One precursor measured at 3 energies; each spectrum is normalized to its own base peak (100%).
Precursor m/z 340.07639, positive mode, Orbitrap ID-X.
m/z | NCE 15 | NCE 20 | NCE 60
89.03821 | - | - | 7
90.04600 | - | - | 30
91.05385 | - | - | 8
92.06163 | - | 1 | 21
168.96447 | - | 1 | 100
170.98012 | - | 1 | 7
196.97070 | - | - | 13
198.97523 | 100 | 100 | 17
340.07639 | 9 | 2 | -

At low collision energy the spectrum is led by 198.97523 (C8H8BrO+); at high energy, 168.96447 (C7H6Br+) takes over.
Adduct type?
[M+H]+
For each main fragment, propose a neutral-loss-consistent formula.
198.97523 C8H8BrO+, 168.96447 C7H6Br+, 92.06163 C7H8+, 90.04600 C7H6+
Proposed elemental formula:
C13H18BrN5O
Top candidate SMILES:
CCCCn1nnc(NCc2cc(Br)ccc2OC)n1
Name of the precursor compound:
N-(5-bromo-2-methoxybenzyl)-2-butyl-2H-tetrazol-5-amine
